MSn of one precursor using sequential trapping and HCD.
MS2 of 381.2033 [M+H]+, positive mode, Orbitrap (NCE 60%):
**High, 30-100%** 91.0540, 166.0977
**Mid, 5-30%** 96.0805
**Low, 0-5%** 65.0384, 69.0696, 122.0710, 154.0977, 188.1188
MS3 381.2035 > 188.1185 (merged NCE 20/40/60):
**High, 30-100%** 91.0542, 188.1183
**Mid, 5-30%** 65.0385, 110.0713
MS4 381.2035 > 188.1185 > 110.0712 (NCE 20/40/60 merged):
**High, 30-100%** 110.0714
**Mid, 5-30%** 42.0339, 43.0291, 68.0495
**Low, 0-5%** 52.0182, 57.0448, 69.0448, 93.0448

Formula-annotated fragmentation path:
C20H25N6O2+ -(C9H11N3O2)-> C11H14N3+ -(C6H6)-> C5H8N3+
Question: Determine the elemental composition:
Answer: C20H24N6O2
Question: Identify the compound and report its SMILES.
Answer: Cc1cc(NC(=O)Cn2nc3n(c2=O)CCCCC3)n(Cc2ccccc2)n1
